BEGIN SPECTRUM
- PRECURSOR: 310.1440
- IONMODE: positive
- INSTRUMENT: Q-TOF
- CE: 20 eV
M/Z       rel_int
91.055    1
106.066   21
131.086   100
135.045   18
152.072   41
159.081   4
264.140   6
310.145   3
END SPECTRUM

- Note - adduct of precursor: [M+H]+
- MONOISOTOPIC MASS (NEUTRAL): 309.1365
- Neutral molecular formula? C19H19NO3
- Assign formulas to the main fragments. 264.140 C18H18NO+, 159.081 C11H11O+, 152.072 C8H10NO2+, 135.045 C8H7O2+, 131.086 C10H11+, 106.066 C7H8N+
- Precursor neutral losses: CH2O2 (formic acid (or H2O + CO)) to 264.140
- Putative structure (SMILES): c1cccc(C(NC(=O)C2CCc3ccccc3C2)C(=O)O)c1
